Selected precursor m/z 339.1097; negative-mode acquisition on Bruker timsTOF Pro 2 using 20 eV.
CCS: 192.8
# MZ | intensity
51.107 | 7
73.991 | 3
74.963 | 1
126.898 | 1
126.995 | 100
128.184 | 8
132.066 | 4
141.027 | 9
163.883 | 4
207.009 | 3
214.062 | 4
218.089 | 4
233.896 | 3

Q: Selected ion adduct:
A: [M-H]-
Q: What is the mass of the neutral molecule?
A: 340.1190
Q: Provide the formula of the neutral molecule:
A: C16H21ClN2O4
Q: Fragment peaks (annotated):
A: 214.062 C10H13ClNO2-, 132.066 C5H10NO3-, 126.995 C6H4ClO-
Q: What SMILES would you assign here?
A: C(=O)(NCCOc1cccc(Cl)c1)C1(O)CCCN(C(C)=O)C1
Q: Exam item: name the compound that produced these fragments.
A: 1-acetyl-N-[2-(3-chlorophenoxy)ethyl]-3-hydroxypiperidine-3-carboxamide
